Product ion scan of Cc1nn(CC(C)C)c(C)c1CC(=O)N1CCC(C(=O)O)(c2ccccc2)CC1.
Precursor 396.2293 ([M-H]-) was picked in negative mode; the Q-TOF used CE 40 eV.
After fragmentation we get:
191.1195 999
134.0486 136
234.1613 133
352.2401 123
186.0926 95
150.0923 80
350.2240 49
160.1132 30
